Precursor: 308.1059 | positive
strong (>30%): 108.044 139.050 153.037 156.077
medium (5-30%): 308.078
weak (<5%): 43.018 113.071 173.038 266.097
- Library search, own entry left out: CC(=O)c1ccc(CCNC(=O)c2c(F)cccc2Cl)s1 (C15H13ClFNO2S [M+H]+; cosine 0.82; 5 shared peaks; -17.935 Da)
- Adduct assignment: [M+H]+
- Formula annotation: C14H17N3O3S
- Fragment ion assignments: 156.077 C6H10N3O2+, 153.037 C8H9OS+, 139.050 C6H7N2O2+
- Proposed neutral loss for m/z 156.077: C8H8OS
- SMILES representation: COc1nn(C)cc1C(=O)NCCc1ccc(C(C)=O)s1
- Instrument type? Orbitrap ID-X
- Which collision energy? NCE 30%
